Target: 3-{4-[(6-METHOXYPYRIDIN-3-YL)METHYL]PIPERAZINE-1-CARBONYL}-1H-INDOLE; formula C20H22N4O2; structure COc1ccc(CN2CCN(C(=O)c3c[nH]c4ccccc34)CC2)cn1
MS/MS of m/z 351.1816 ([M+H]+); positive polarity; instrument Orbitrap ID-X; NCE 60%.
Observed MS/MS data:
53.0383 10
67.0538 4
85.0755 3
94.0646 11
116.0490 7
122.0594 100
124.0751 10
144.0438 76
